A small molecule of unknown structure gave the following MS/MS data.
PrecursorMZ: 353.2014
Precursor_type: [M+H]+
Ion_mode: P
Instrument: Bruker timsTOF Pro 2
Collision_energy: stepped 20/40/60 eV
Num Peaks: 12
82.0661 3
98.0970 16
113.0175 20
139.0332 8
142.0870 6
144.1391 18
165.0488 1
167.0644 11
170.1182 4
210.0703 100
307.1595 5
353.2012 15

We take [M+H]+, so the intact neutral weighs 353.2014 - 1.0073 = 352.1941 Da.
We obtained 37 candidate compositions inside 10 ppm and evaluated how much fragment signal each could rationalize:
C17H28N4O2S +2.3 ppm, 100%
C16H30ClFN2O3 +3.5 ppm, 100%
C15H30FN2O4P +4.0 ppm, 100%
Rather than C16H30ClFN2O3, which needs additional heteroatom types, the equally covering C17H28N4O2S is selected (+2.3 ppm, RDBE 6).
Product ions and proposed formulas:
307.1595 C15H23N4OS+, loss of ethanol (C2H6O)
210.0703 C9H12N3OS+, loss of C8H17NO
170.1182 C9H16NO2+, loss of C8H13N3S
167.0644 C8H11N2S+, loss of C9H18N2O2
144.1391 C8H18NO+, loss of C9H11N3OS
142.0870 C7H12NO2+, loss of C10H17N3S
139.0332 C6H7N2S+, loss of C11H22N2O2
113.0175 C4H5N2S+, loss of C13H24N2O2
98.0970 C6H12N+, loss of C11H17N3O2S
Product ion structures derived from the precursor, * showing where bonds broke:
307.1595 *C1(C)CCN(C(=O)NC2CCN(c3nccs3)CC2)CC1
210.0703 *C(=O)NC1CCN(c2nccs2)CC1
170.1182 *C(=O)N1CCC(C)(OCC)CC1
167.0644 *C1CCN(c2nccs2)CC1
On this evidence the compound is 4-ethoxy-4-methyl-N-[1-(1,3-thiazol-2-yl)piperidin-4-yl]piperidine-1-carboxamide (C17H28N4O2S), SMILES C1CN(c2nccs2)CCC1NC(=O)N1CCC(C)(OCC)CC1.
